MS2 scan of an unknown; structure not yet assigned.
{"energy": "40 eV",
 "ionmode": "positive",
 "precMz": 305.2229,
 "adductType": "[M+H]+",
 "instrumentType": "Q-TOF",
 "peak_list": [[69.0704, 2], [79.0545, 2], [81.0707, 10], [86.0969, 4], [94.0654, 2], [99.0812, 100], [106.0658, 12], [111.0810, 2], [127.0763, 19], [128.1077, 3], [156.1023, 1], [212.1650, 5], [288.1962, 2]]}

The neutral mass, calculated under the [M+H]+ assumption, is 305.2229 - 1.0073 = 304.2156 Da.
9 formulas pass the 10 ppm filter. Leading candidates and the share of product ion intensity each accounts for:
C18H28N2O2 +1.8 ppm, 99%
C15H29FN2O3 -2.0 ppm, 90%
C15H32N2O2S -9.3 ppm, 90%
Formula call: C18H28N2O2 | +1.8 ppm | RDBE 6
How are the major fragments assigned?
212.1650 C12H22NO2+, loss of C6H7N
127.0763 C7H11O2+, loss of C11H18N2
106.0658 C7H8N+, loss of C11H21NO2
99.0812 C6H11O+, loss of C12H18N2O
81.0707 C6H9+, loss of C12H20N2O2
Conclusion: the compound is CC(C)C(CNC(=O)C1CCOCC1C)Nc1ccccc1, formula C18H28N2O2.
